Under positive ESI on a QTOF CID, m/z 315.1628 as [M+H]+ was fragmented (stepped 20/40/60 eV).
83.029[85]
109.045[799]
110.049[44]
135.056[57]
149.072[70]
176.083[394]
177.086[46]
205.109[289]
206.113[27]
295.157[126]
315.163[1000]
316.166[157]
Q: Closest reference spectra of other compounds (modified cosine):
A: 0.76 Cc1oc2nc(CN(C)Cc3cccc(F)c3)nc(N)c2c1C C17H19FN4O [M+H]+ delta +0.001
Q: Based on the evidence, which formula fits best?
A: C17H19FN4O
Q: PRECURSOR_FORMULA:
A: C17H20FN4O+
Q: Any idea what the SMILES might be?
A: Cc1oc2nc(CN(C)Cc3ccc(F)cc3)nc(N)c2c1C
